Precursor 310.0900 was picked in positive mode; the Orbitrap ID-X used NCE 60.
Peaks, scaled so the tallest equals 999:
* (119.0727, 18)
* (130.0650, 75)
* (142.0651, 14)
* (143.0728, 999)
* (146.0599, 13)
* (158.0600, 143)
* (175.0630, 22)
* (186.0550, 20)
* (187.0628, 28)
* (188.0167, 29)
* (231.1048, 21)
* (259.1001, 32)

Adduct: [M+H]+
Precursor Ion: C18H16NO2S+
Formula: C18H15NO2S
Rdbe: 12
Smiles: O=C(O)c1cc2ccccc2nc1CSc1ccc(C)cc1
